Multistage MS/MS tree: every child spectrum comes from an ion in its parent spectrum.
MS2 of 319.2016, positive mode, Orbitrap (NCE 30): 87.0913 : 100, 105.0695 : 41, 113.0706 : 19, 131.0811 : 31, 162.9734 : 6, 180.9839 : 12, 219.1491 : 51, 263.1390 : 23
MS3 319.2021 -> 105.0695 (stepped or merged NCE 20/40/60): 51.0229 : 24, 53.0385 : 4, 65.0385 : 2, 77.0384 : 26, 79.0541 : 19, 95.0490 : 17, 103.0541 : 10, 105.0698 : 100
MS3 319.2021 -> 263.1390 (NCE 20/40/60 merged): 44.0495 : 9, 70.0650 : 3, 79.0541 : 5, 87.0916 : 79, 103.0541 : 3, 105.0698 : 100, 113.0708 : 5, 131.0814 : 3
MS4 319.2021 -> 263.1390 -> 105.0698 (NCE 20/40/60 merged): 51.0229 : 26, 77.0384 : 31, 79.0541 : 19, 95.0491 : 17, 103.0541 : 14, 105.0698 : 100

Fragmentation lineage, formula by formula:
C18H27N2O3+ -(C10H18N2O3)-> C8H9+
C18H27N2O3+ -(C4H8)-> C14H19N2O3+ -(C6H10N2O3)-> C8H9+
{"adduct": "[M+H]+", "formula": "C18H26N2O3", "name": "tert-butyl 4-(2-o-tolylacetyl)piperazine-1-carboxylate", "smiles": "Cc1ccccc1CC(=O)N1CCN(C(=O)OC(C)(C)C)CC1"}
